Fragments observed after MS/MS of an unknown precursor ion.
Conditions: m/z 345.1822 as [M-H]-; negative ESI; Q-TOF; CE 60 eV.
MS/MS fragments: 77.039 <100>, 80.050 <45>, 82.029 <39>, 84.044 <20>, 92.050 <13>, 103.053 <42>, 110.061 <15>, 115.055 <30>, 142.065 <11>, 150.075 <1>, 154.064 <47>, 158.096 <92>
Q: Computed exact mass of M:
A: 346.1893
Q: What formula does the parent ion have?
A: C19H25N2O4-
Q: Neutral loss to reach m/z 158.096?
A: C8H13NO4
Q: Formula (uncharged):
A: C19H26N2O4
Q: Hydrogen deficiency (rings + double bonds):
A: 8
Q: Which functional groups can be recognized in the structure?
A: carboxylic acid; urea; benzene ring; piperidine
Q: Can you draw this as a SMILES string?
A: O=C(O)c1ccccc1C1CCN(C(=O)NCCC2CCOC2)CC1
